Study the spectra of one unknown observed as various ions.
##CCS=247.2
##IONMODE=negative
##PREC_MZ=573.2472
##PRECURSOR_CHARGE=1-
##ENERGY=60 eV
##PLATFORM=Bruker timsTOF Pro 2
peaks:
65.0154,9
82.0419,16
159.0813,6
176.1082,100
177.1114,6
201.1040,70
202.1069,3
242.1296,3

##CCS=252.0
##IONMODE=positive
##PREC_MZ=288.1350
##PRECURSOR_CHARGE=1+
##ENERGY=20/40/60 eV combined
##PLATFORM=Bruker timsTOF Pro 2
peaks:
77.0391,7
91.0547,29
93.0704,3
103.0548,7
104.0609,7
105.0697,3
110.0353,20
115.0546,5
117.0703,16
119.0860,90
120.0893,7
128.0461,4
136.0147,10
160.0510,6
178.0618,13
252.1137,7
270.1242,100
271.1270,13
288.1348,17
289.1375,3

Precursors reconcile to 287.1272 from 573.2472 as [2M-H]-; 287.1277 from 288.1350 as [M+H]+.
1. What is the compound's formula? C15H17N3O3
2. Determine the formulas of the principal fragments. from the [M+H]+ precursor, 270.1242 C15H16N3O2+; 119.0860 C9H11+; 117.0703 C9H9+; 110.0353 C4H4N3O+; 91.0547 C7H7+
3. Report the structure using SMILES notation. Cc1ccccc1C(C)CC(=O)Nc1cc(C(=O)O)n[nH]1
4. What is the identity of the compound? 5-[3-(2-methylphenyl)butanamido]-1H-pyrazole-3-carboxylic acid
